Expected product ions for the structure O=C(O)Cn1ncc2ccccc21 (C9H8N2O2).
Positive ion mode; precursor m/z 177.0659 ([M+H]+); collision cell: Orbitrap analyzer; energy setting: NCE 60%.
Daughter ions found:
{131.0601, 0.469}
{105.0444, 0.245}
{104.0491, 0.478}
{103.0539, 0.426}
{102.0461, 0.044}
{95.0488, 1.000}
{86.0032, 0.052}
{77.0382, 0.281}
{53.0383, 0.072}
{51.0227, 0.070}
